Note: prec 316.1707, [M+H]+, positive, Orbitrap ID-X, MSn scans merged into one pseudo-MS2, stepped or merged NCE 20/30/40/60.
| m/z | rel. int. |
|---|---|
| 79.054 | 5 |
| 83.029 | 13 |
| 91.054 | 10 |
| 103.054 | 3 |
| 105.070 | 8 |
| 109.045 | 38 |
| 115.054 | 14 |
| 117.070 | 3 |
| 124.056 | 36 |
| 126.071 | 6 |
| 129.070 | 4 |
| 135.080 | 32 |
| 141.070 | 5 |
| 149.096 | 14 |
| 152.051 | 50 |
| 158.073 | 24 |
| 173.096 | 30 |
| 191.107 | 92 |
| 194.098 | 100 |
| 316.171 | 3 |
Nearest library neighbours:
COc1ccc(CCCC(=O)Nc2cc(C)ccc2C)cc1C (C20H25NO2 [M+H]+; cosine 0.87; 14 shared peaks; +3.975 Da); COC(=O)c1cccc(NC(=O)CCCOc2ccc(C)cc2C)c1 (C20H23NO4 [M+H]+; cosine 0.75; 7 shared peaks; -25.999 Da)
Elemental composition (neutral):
C19H22FNO2
MS2 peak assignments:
194.098 C11H13FNO+, 191.107 C12H15O2+, 152.051 C8H7FNO+
Top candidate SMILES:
COc1ccc(CCCC(=O)Nc2cccc(F)c2C)c(C)c1
